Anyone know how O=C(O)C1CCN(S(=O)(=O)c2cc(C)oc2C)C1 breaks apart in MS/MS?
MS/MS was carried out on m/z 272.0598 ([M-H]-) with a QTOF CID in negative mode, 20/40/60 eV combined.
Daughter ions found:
63.9627 ... 10 / 64.9706 ... 9 / 95.0504 ... 5 / 134.0283 ... 51 / 174.0226 ... 3 / 228.0701 ... 100 / 272.0598 ... 19
